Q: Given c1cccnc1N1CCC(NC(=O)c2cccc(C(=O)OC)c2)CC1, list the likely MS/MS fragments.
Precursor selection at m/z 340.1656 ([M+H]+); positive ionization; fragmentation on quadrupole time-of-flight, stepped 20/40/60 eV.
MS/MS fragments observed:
tall, 30-100%: [107.0609 / 340.1664]
medium, 5-30%: [78.0342 / 133.0767 / 135.0446 / 161.1080 / 163.0400]
short, 0-5%: [103.0182 / 119.0131 / 120.0209]
